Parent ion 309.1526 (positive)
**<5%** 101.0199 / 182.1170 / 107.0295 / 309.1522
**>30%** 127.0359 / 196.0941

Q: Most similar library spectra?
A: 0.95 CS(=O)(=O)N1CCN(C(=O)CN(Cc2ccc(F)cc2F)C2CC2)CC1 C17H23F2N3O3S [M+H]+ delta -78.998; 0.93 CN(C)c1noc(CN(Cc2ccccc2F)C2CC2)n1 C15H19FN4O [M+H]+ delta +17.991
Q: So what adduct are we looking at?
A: [M+H]+
Q: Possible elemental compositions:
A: C15H18F2N4O (+1.5 ppm), C18H17FN4 (+5.2 ppm), C14H22F2O5 (+5.8 ppm), C8H15F3N10 (+6.5 ppm), C12H22F2N4OS (-9.5 ppm); 27 CHNOPSFCl formulas within 10 ppm
Q: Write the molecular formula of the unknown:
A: C15H18F2N4O
Q: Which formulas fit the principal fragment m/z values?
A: 196.0941 C11H12F2N+; 127.0359 C7H5F2+
Q: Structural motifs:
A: tertiary amine; benzene ring; aryl fluoride
Q: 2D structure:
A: CN(C)c1noc(CN(Cc2ccc(F)cc2F)C2CC2)n1
Q: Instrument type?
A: Bruker timsTOF Pro 2
Q: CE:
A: 20/40/60 eV combined
Q: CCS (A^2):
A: 165.1
